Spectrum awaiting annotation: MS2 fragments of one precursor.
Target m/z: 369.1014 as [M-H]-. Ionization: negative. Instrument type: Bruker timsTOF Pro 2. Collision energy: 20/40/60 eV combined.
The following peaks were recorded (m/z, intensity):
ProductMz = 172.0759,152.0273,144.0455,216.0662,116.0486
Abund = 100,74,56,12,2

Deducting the [M-H]- adduct from the precursor gives 369.1014 + 1.0073 = 370.1087 Da.
Mass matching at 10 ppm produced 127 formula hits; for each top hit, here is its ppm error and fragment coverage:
C15H16F2N4O5 -0.5 ppm, 100%
C20H19ClN2O3 +0.7 ppm, 100%
C19H19N2O4P +1.2 ppm, 100%
C18H15FN4O4 +2.5 ppm, 100%
The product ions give C20H19ClN2O3 and C15H16F2N4O5 the same support; formula: C20H19ClN2O3 (+0.7 ppm, RDBE 12).
Fragment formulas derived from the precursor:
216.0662 C12H10NO3-, loss of C8H8ClN
172.0759 C11H10NO-, loss of C9H8ClNO2
152.0273 C8H7ClN-, loss of C12H11NO3
144.0455 C9H6NO-, loss of C11H12ClNO2
Verdict: O=C(C1CCCN1C(=O)c1ccccc1O)N1CCc2c(Cl)cccc21 (formula C20H19ClN2O3).
